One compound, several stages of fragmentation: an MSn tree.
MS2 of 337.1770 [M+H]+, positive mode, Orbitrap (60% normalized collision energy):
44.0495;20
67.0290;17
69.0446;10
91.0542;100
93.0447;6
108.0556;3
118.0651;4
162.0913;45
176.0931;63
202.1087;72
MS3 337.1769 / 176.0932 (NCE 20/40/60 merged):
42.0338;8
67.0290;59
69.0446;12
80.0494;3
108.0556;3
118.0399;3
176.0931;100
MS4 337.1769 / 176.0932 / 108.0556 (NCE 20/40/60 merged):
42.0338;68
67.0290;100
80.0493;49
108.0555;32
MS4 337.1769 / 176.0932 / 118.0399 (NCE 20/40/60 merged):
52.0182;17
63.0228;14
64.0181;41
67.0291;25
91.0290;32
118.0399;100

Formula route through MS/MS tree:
C18H21N6O+, minus C10H11NO gives C8H10N5+, minus C3H4N2 gives C5H6N3+
C18H21N6O+, minus C10H11NO gives C8H10N5+, minus C2H6N2 gives C6H4N3+
formula	C18H20N6O
smiles	Cc1nc(NCCNC(=O)Cc2ccccc2)cc(-n2cccn2)n1
